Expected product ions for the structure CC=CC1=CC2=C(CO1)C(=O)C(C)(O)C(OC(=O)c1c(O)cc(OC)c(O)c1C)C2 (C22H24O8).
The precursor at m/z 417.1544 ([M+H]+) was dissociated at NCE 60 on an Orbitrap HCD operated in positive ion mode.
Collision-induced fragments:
**large [30-100%]** 166.0262 [C8H6O4+] 181.0497 [C9H9O4+]
**medium [5-30%]** 69.0334 [C4H5O+] 138.0313 [C7H6O3+] 184.0368 [C8H8O5+] 191.1068 [C12H15O2+]
**small [0-5%]** 79.0541 [C6H7+] 110.0363 [C6H6O2+]
